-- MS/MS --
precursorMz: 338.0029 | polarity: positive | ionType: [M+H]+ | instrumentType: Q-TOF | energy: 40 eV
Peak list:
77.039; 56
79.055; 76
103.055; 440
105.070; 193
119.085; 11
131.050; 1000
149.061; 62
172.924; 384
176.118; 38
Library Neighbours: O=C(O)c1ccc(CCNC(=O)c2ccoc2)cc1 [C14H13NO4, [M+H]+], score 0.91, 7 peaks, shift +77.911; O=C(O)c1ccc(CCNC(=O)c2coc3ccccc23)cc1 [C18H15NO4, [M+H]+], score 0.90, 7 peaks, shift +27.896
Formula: C14H12BrNO4
Fragments: 172.924 C5H2BrO2+, 131.050 C9H7O+, 105.070 C8H9+, 103.055 C8H7+, 79.055 C6H7+
Diagnostic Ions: 77.039 = phenyl
Rdbe: 9
Smiles: O=C(O)c1ccc(CCNC(=O)c2ccc(Br)o2)cc1
